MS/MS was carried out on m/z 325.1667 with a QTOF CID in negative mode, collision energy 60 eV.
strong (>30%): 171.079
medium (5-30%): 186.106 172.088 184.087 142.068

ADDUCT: [M-H]-
FORMULA: C18H22N4O2
RDBE: 10
SMILES: Cc1ccccc1-c1cc(NC(=O)CN2CCCCC2=O)n(C)n1
